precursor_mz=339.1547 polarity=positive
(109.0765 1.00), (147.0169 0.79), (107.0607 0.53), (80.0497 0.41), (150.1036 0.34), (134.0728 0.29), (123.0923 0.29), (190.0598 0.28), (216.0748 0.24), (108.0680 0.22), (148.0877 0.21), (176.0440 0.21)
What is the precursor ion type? [M+H]+
Calculate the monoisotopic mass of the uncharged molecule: 338.1467
Deduce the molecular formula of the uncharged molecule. C15H17F3N6
Precursor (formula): C15H18F3N6+
Tentative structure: Cc1cnc(C)c(N2CCN(c3nccc(C(F)(F)F)n3)CC2)n1
MS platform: Bruker timsTOF Pro 2
CE: 60 eV
CCS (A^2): 178.0
